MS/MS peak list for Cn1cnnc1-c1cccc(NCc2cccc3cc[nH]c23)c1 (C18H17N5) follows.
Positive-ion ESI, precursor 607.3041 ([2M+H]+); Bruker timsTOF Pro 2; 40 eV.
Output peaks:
S (30-100%)	304.155 [C18H18N5+]
M (5-30%)	130.065 [C9H8N+]	175.098 [C9H11N4+]
W (0-5%)	131.061	176.094
CCS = 287.2
